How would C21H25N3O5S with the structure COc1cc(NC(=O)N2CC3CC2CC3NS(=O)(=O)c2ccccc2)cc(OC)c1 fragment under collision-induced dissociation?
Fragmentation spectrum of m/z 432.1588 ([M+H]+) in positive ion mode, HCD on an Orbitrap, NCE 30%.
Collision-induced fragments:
79.0541 | 23% C6H7+
122.0600 | 13% C7H8NO+
141.0005 | 9% C6H5O2S+
153.0658 | 8% C7H9N2O2+
158.0271 | 11% C6H8NO2S+
180.0656 | 17% C9H10NO3+
253.1006 | 100% C12H17N2O2S+
279.0802 | 33%
